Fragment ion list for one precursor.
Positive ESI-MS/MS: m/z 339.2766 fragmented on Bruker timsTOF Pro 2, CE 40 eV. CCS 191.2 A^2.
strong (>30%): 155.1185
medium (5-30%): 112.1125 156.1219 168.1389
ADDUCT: [M+H]+
FORMULA: C18H34N4O2
SMILES: CN(C)C1CCC(NC(=O)NCCNC(=O)CC2CCCCC2)C1
